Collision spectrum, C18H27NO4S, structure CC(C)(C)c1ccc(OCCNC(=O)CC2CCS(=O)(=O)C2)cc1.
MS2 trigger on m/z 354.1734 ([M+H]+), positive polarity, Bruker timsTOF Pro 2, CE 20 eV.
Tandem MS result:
| m/z | rel. int. |
|---|---|
| 354.1744 | 137 |
| 299.1226 | 24 |
| 299.1108 | 120 |
| 298.1117 | 834 |
| 206.0645 | 39 |
| 204.0690 | 999 |
| 138.0896 | 38 |
CCS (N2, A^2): 194.7
